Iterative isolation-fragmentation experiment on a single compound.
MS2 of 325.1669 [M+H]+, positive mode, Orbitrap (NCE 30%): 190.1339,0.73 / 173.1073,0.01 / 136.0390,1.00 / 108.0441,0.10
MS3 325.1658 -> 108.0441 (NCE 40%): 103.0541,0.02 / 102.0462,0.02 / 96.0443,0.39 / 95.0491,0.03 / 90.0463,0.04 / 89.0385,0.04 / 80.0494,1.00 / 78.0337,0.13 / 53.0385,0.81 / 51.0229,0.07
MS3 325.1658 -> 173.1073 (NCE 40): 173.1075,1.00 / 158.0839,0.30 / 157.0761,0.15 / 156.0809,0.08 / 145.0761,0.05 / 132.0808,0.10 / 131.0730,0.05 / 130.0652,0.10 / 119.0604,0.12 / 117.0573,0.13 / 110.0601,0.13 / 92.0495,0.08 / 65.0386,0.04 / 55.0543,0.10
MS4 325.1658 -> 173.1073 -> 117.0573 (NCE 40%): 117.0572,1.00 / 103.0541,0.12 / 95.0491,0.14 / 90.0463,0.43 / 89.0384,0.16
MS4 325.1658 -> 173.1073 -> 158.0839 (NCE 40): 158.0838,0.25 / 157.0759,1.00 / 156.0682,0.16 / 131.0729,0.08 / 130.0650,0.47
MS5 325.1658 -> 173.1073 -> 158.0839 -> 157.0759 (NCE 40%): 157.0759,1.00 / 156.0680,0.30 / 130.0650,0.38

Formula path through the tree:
C18H21N4O2+ -(C12H15N3O)-> C6H6NO+
C18H21N4O2+ -(C7H8N2O2)-> C11H13N2+ -(C3H6N)-> C8H7N+
C18H21N4O2+ -(C7H8N2O2)-> C11H13N2+ -(CH3)-> C10H10N2+ -(H)-> C10H9N2+
Formula	C18H20N4O2
Smiles	O=C(Cn1ccccc1=O)N1Cc2ncccc2N2CCCC2C1
